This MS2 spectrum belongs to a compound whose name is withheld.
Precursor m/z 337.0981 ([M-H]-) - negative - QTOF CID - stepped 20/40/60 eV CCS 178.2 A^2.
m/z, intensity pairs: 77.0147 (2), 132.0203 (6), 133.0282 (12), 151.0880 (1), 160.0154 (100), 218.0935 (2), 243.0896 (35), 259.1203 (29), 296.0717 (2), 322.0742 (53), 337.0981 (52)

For [M-H]- the neutral molecule weighs 337.0981 + 1.0073 = 338.1054.
Tolerance 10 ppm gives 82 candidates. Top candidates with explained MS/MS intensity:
C14H15F5N2O2 0.0 ppm, 88%
C12H12F2N8O2 +0.7 ppm, 88%
C13H16FN6O2P -0.8 ppm, 78%
C14H18N4O4S +1.5 ppm, 100%
Annotation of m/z 259.1203 as C13H15N4O2- requires C14H18N4O4S; C14H15F5N2O2 cannot supply it.
C14H18N4O4S was retained as the molecular formula: +1.5 ppm, RDBE 8, best fragment agreement.
Main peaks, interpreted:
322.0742 C13H14N4O4S-, loss of a methyl radical (CH3)
259.1203 C13H15N4O2-, loss of CH2O2S
243.0896 C12H11N4O2-, loss of C2H6O2S
160.0154 C7H2N3O2-, loss of C7H15NO2S
132.0203 C6H2N3O-, loss of C8H15NO3S
Substructures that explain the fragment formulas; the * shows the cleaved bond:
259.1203 *N1CCCC(C(=O)Nc2cnc3onc(C)c3c2)C1
243.0896 *c1noc2ncc(NC(=O)C3CCCN(*)C3)cc12
160.0154 *C(=O)Nc1cnc2onc(*)c2c1
132.0203 *Nc1cnc2onc(*)c2c1
Solution: 1-methanesulfonyl-N-{3-methyl-[1,2]oxazolo[5,4-b]pyridin-5-yl}piperidine-3-carboxamide (C14H18N4O4S), SMILES Cc1noc2ncc(NC(=O)C3CCCN(S(C)(=O)=O)C3)cc12.
